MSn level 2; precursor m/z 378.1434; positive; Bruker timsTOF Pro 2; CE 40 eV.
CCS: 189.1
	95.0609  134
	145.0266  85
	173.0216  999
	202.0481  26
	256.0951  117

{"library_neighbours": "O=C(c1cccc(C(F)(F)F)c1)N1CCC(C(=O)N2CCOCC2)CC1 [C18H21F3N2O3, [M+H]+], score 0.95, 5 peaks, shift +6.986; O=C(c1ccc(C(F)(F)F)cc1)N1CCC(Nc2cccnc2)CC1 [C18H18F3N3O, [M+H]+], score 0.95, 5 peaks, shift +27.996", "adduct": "[M+H]+", "candidate_formulas": "C14H24N3O7P (+2.5 ppm), C19H18F3N3O2 (+2.7 ppm), C21H19N3O4 (-3.8 ppm), C16H22F3N3O2S (-6.3 ppm), C15H21F2N3O6 (-9.9 ppm); 104 CHNOPSFCl formulas within 10 ppm", "formula": "C19H18F3N3O2", "groups": "amide; benzene ring; pyridine; piperidine; trifluoromethyl", "smiles": "O=C(Nc1cccnc1)C1CCN(C(=O)c2ccc(C(F)(F)F)cc2)CC1"}
